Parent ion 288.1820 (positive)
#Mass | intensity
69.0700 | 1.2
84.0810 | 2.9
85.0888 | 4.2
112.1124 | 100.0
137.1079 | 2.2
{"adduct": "[M+H]+", "formula": "C15H21N5O", "precursor_ion": "C15H22N5O+", "fragments": "112.1124 C7H14N+; 85.0888 C5H11N+", "smiles": "OCc1cccc(-c2cn(CCN3CCCCC3)nn2)n1", "instrument": "Orbitrap ID-X", "collision_energy": "NCE 30"}
